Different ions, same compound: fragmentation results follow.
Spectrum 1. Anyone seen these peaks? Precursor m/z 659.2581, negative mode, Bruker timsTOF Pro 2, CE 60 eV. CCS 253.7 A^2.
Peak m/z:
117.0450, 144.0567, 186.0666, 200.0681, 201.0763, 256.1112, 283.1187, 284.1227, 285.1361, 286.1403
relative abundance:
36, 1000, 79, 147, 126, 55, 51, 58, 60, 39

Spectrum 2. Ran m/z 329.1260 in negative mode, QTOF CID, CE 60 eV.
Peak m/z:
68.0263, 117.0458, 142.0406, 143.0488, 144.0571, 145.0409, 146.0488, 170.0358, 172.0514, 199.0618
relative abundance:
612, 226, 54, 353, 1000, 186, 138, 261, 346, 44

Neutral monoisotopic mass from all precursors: 330.1327 from 659.2581 as [2M-H]-; 330.1333 from 329.1260 as [M-H]-.
FORMULA	C16H18N4O4
FRAGMENTS	from the [2M-H]- precursor, 285.1361 C15H17N4O2-; 186.0666 C10H8N3O-; 144.0567 C8H6N3-
SMILES	C(C(=O)O)N(C(=O)c1ccc(-n2cncn2)cc1)C1CCOCC1
NAME	2-[N-(oxan-4-yl)-1-[4-(1H-1,2,4-triazol-1-yl)phenyl]formamido]acetic acid
